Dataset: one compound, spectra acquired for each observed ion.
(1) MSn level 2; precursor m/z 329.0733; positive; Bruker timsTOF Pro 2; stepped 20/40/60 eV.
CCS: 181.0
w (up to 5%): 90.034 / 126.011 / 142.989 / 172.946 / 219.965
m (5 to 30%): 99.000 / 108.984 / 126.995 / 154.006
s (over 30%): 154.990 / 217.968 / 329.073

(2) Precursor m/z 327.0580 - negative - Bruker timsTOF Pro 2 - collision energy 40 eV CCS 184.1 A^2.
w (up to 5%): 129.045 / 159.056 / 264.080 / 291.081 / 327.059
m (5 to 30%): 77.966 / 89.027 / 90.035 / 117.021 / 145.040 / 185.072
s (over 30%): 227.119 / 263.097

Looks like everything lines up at 328.0660 from 329.0733 as [M+H]+, 328.0653 from 327.0580 as [M-H]- neutral.
Q: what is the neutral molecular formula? C14H17ClN2O3S. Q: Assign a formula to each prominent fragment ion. from the [M-H]- precursor, 291.081 C14H15N2O3S-, 90.035 C6H4N-, 89.027 C6H3N-, 77.966 NO2S-. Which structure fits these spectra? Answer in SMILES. NS(=O)(=O)c1ccc(C(=O)N2CCC(C3CC3)C2)cc1Cl.
